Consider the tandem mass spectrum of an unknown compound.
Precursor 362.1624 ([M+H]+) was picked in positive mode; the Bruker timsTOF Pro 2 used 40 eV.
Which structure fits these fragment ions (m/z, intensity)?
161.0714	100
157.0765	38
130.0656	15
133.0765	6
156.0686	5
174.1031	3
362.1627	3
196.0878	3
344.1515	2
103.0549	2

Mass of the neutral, [M+H]+ basis: 362.1624 - 1.0073 = 361.1551 Da
There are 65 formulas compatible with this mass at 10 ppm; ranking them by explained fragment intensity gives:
C11H21FN9O2P +3.2 ppm, 100%
C20H19N5O2 +3.5 ppm, 100%
C17H20FN5O3 +0.3 ppm, 99%
C18H24N3O3P -1.1 ppm, 99%
Rather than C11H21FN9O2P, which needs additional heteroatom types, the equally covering C20H19N5O2 is selected (+3.5 ppm, RDBE 14).
My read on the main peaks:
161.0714 C9H9N2O+, loss of C11H11N3O
157.0765 C10H9N2+, loss of C10H11N3O2
156.0686 C10H8N2+, loss of C10H12N3O2
133.0765 C8H9N2+, loss of C12H11N3O2
130.0656 C9H8N+, loss of C11H12N4O2
Possible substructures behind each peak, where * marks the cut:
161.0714 *Cn1c(=O)n(C)c2ccccc21
157.0765 *Cc1ccccc1-n1ccnc1
156.0686 *Cc1ccccc1-n1ccnc1
The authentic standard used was N-{[2-(1H-imidazol-1-yl)phenyl]methyl}-2-(3-methyl-2-oxo-2,3-dihydro-1H-1,3-benzodiazol-1-yl)acetamide, C20H19N5O2, SMILES Cn1c(=O)n(CC(=O)NCc2ccccc2-n2ccnc2)c2ccccc21.
